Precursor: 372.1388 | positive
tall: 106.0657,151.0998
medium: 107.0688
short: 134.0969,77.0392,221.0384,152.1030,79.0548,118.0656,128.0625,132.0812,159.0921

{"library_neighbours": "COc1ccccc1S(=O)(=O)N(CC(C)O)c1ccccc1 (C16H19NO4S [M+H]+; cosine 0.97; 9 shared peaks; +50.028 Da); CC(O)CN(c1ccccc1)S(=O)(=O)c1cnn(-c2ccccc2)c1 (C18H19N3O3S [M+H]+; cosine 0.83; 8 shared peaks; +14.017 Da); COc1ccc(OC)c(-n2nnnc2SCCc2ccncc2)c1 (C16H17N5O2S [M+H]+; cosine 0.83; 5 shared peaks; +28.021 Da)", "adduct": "[M+H]+", "candidate_formulas": "C10H21F4N3O7 (-0.1 ppm), C17H26NO4PS (-1.3 ppm), C19H21N3O3S (+3.1 ppm), C13H24Cl2FN5O2 (+6.5 ppm); 93 CHNOPSFCl formulas within 10 ppm", "formula": "C19H21N3O3S", "rdbe": "11", "smiles": "Cc1ccc(-n2cc(S(=O)(=O)N(CC(C)O)c3ccccc3)cn2)cc1", "name": "N-(2-hydroxypropyl)-1-(4-methylphenyl)-N-phenyl-1H-pyrazole-4-sulfonamide", "instrument": "Bruker timsTOF Pro 2", "collision_energy": "20/40/60 eV combined"}
